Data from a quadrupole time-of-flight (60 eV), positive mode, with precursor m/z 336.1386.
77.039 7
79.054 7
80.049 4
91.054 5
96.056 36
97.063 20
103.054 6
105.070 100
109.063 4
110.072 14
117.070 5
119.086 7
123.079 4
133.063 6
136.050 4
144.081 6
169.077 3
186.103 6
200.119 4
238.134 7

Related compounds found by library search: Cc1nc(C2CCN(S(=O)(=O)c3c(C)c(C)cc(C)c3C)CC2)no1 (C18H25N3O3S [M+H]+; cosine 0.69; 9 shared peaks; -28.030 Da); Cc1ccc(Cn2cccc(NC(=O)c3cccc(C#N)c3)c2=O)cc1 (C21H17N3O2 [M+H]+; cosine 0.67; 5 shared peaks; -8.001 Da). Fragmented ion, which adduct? [M+H]+. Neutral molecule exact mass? 335.1304. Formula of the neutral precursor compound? C16H21N3O3S. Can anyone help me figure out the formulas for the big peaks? 238.134 C15H16N3+, 110.072 C5H8N3+, 105.070 C8H9+, 96.056 C4H6N3+, 77.039 C6H5+. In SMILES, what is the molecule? Cc1ccccc1CCc1cc(NC(=O)C(C)S(C)(=O)=O)[nH]n1.
